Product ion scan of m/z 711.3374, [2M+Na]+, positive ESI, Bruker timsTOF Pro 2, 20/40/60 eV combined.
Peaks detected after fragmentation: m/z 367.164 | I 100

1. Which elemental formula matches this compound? C19H24N2O4
2. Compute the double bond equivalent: 9
